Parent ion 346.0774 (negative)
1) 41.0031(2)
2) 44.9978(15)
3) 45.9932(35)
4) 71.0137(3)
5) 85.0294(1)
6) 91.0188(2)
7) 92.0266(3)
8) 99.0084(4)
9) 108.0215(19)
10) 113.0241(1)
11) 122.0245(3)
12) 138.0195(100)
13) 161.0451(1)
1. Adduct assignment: [M+HCOO]-
2. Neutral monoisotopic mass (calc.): 301.0798
3. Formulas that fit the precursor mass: C14H12FN5S (-1.8 ppm), C12H15NO8 (-1.9 ppm), C8H11F4N5O3 (-2.0 ppm), C9H15N7OS2 (+4.1 ppm); 21 CHNOPSFCl formulas within 5 ppm
4. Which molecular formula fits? C12H15NO8
5. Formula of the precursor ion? C13H16NO10-
6. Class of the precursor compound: Organooxygen compounds / Carbohydrates and carbohydrate conjugates
7. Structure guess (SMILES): O=[N+]([O-])c1ccccc1OC1OC(CO)C(O)C(O)C1O
8. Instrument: Orbitrap ID-X, MSn scans merged into one pseudo-MS2
9. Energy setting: NCE 15/20/40/60 merged
